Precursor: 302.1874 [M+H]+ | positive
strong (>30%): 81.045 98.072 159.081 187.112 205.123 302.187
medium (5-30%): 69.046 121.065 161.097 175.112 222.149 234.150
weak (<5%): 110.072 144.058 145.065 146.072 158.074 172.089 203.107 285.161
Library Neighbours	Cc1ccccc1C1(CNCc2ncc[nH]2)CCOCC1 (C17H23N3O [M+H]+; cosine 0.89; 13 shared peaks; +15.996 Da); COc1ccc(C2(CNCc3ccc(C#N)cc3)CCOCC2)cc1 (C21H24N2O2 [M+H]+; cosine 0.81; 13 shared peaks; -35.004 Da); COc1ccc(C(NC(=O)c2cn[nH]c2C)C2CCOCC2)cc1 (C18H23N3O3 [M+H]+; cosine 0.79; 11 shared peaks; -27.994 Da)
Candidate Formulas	C10H23N9S (+1.4 ppm), C16H28ClNO2 (-2.4 ppm), C9H25ClFN7O (+2.7 ppm), C17H23N3O2 (+3.6 ppm); 17 CHNOPSFCl formulas within 10 ppm
Formula	C17H23N3O2
Fragments	234.150 C14H20NO2+; 205.123 C13H17O2+; 187.112 C13H15O+; 161.097 C11H13O+; 159.081 C11H11O+; 121.065 C8H9O+; 98.072 C4H8N3+; 81.045 C4H5N2+
Smiles	COc1ccc(C2(CNCc3ncc[nH]3)CCOCC2)cc1
Instrument	Bruker timsTOF Pro 2
Collision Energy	20 eV
Ccs	172.5
